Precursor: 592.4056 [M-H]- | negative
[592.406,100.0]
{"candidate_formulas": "C35H61ClNO2P (+0.1 ppm), C36H61Cl2NO (-0.2 ppm), C32H56FN5O2S (-1.7 ppm), C30H59NO10 (-1.7 ppm), C32H61F2NO2S2 (+2.9 ppm); 51 CHNOPSFCl formulas within 5 ppm", "formula": "C30H59NO10", "rdbe": "2", "instrument": "Orbitrap ID-X", "collision_energy": "NCE 20"}
